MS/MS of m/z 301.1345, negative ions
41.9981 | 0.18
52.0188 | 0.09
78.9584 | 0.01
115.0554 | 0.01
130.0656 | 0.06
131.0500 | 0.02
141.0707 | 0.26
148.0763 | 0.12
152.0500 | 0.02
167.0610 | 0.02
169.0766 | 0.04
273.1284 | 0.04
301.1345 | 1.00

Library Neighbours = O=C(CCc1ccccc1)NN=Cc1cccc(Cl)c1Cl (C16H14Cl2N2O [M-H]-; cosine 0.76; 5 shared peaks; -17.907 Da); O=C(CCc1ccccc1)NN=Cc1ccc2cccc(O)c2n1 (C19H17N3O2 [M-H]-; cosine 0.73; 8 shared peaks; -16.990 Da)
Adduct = [M-H]-
Formula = C20H18N2O
Fragments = 169.0766 C11H9N2-; 148.0763 C9H10NO-; 130.0656 C9H8N-; 52.0188 C3H2N-; 41.9981 CNO-
Smiles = O=C(CCc1ccccc1)NN=Cc1cccc2ccccc12
Instrument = Orbitrap ID-X, MSn scans merged into one pseudo-MS2
Collision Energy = NCE 20/40/45/60 merged
